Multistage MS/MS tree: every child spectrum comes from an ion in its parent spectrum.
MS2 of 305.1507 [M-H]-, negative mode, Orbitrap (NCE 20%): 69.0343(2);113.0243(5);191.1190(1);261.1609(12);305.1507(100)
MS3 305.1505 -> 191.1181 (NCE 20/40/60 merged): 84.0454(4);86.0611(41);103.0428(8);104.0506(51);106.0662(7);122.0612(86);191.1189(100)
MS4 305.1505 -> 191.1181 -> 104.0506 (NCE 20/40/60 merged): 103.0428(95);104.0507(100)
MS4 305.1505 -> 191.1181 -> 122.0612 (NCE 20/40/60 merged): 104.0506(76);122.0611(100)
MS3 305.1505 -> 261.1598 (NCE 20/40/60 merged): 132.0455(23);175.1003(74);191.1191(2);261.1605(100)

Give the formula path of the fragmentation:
C16H21N2O4- -(C5H6O3)-> C11H15N2O- -(C4H9NO)-> C7H6N-
C16H21N2O4- -(C5H6O3)-> C11H15N2O- -(C4H7N)-> C7H8NO-
C16H21N2O4- -(CO2)-> C15H21N2O2-
formula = C16H22N2O4
smiles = O=C(O)CCCC(=O)Nc1ccc(CN2CCOCC2)cc1
